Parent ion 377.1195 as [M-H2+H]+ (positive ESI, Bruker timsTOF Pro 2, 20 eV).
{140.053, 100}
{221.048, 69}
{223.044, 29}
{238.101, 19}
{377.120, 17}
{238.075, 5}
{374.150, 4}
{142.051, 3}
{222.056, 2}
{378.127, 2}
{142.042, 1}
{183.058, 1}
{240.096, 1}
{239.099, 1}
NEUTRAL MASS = 378.1281
FORMULA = C18H23ClN4OS
SMILES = s1cc(C)nc1C(C)(C)NC(=O)NC1CCN(c2ccc(Cl)cc2)C1
